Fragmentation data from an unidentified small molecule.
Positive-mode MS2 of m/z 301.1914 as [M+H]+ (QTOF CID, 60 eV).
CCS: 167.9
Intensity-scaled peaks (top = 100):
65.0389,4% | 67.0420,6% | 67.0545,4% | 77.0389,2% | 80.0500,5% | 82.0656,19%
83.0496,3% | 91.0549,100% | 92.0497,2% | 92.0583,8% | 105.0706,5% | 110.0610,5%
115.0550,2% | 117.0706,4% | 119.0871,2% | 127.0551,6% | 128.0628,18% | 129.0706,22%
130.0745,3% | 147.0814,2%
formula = C18H24N2O2
smiles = CN(C)C(CNC(=O)CCCc1ccccc1)c1ccco1
